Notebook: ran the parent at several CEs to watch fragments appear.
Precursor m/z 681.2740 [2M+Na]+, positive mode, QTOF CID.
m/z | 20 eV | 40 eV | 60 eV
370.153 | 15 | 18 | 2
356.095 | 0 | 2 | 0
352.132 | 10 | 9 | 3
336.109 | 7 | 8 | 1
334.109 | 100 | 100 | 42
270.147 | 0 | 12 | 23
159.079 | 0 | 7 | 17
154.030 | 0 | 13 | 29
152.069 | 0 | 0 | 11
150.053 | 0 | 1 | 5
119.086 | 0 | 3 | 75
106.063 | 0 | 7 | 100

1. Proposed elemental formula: C19H20FNO3
2. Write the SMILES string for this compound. c12ccc(F)cc1N(C(=O)Cc1ccc(OC)c(OC)c1)CCC2
3. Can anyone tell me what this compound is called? 2-(3,4-dimethoxyphenyl)-1-(7-fluoro-1,2,3,4-tetrahydroquinolin-1-yl)ethan-1-one
